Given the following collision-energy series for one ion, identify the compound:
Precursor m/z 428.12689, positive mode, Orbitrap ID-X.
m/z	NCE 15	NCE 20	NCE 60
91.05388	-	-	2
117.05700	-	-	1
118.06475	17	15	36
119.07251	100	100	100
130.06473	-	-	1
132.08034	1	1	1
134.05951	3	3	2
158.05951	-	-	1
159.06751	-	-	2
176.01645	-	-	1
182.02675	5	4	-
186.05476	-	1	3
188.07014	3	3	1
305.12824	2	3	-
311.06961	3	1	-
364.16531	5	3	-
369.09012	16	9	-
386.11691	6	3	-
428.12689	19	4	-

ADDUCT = [M+H]+
FORMULA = C21H21N3O5S
NAME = N-{4-[3-(2,3-DIHYDRO-1H-INDOLE-1-SULFONYL)-4-METHOXYPHENYL]-3-METHYL-1,2-OXAZOL-5-YL}ACETAMIDE
SMILES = COc1ccc(-c2c(C)noc2NC(C)=O)cc1S(=O)(=O)N1CCc2ccccc21
